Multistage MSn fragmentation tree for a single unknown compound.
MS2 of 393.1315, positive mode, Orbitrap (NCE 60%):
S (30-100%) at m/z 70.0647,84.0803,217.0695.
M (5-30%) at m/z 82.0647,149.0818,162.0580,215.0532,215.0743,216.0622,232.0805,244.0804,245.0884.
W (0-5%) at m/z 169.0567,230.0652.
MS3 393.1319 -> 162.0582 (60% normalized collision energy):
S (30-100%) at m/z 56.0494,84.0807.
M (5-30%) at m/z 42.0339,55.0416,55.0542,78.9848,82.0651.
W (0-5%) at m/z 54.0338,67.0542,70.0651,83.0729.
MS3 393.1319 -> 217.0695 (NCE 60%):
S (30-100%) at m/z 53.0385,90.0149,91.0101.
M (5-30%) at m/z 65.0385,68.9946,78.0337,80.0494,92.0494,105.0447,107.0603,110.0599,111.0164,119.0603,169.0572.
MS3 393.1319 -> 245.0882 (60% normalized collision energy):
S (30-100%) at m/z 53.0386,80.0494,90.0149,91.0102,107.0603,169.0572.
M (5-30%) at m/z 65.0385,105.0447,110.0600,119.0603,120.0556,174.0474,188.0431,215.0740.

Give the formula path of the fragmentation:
C14H20F3N6O2S+ -(C8H8F3N5)-> C6H12NO2S+
C14H20F3N6O2S+ -(C6H12N2O2S)-> C8H8F3N4+
adduct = [M+H]+
formula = C14H19F3N6O2S
smiles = Cc1c(NCC2CCCN2S(C)(=O)=O)nn2c(C(F)(F)F)nnc2c1C
